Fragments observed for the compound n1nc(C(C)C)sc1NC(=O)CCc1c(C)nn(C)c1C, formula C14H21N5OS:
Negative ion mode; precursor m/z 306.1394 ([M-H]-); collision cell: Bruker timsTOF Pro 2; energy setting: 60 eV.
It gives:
# low
172.077
# mid
109.076 [C6H9N2-],82.018
# high
205.109
